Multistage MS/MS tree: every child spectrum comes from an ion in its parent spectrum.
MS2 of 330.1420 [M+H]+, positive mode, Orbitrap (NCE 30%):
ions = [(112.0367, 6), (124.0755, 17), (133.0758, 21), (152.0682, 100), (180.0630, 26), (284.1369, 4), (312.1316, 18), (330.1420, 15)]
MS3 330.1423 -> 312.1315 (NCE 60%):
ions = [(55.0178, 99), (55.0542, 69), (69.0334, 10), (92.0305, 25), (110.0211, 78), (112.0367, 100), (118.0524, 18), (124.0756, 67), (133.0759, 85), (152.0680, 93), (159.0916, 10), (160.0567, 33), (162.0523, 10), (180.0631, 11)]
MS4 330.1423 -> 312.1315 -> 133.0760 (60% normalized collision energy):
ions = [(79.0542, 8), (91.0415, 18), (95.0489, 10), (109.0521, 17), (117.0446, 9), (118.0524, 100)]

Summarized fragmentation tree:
C15H19F3N3O2+ -(H2O)-> C15H17F3N3O+ -(C7H8F3NO)-> C8H9N2+
Candidate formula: C15H18F3N3O2
Propose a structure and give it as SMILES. CCc1ccnc(C(=O)NC2CCCN(CC(F)(F)F)C2=O)c1
